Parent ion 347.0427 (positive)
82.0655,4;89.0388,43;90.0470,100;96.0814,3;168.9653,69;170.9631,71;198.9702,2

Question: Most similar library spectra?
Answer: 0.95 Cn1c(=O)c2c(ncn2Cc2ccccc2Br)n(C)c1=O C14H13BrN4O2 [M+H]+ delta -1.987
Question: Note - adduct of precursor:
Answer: [M+H]+
Question: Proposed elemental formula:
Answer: C13H19BrN2O2S
Question: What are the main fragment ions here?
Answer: 168.9653 C7H6Br+; 90.0470 C7H6+; 89.0388 C7H5+
Question: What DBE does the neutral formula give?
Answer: 5
Question: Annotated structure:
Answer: Cc1cc(S(=O)(=O)N2CCC(N)CC2C)ccc1Br
Question: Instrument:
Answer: Bruker timsTOF Pro 2
Question: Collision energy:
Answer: 60 eV
Question: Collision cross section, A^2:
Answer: 173.6
